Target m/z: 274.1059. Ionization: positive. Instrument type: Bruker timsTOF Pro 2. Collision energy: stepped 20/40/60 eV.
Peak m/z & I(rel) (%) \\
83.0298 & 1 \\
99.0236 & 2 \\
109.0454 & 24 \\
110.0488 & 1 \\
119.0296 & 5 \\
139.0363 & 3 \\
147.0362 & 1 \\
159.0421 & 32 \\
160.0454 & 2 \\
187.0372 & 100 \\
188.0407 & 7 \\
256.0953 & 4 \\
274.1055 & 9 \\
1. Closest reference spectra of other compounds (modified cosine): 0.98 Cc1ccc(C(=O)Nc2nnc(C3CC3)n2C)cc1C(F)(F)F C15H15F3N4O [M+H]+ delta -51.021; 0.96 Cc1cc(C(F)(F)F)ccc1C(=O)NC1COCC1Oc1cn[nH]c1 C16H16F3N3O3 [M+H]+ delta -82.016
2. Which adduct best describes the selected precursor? [M+H]+
3. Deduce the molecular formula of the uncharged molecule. C13H14F3NO2
4. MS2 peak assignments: 256.0953 C13H13F3NO+; 187.0372 C9H6F3O+; 159.0421 C8H6F3+; 119.0296 C8H4F+
5. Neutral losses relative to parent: H2O (water) to 256.0953
6. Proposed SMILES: Cc1ccc(C(=O)NC2CC(O)C2)cc1C(F)(F)F
